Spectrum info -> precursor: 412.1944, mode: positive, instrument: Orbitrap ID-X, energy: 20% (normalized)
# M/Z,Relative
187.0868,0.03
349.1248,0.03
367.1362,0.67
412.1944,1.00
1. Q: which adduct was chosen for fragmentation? [M+H]+
2. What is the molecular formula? C22H23F2N5O
3. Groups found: amide; benzene ring; pyridine; piperidine; imidazole; aryl fluoride
4. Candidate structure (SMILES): CN(C)C(=O)c1cccnc1N1CCC(c2ncc(-c3ccc(F)c(F)c3)[nH]2)CC1
